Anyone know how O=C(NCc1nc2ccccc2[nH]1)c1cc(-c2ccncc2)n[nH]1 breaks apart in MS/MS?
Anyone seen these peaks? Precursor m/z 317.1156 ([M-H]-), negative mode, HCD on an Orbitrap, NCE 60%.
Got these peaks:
mass/charge | Height | assignment
41.998 | 74.7 | CNO-
117.046 | 10.8 | C7H5N2-
144.057 | 100.0 | C8H6N3-
146.072 | 17.0 | C8H8N3-
169.052 | 7.3 | C9H5N4-
172.052 | 2.7 | C9H6N3O-
187.063 | 11.2 | C9H7N4O-
